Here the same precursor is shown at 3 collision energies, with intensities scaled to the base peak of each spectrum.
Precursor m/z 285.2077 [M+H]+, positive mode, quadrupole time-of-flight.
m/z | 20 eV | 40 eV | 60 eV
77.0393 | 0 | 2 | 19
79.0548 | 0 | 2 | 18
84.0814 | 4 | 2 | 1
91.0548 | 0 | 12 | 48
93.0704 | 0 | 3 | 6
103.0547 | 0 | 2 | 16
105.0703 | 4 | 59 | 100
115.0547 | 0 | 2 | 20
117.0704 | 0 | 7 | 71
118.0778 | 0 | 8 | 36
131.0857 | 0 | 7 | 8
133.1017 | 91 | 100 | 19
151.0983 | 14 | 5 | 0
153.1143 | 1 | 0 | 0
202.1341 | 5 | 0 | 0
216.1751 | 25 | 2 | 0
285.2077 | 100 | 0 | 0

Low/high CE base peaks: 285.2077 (C17H25N4+) / 105.0703 (C8H9+).
formula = C17H24N4
smiles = CC(C)c1ccc(CN2CCCCC2c2nc[nH]n2)cc1
name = 1-{[4-(propan-2-yl)phenyl]methyl}-2-(1H-1,2,4-triazol-3-yl)piperidine
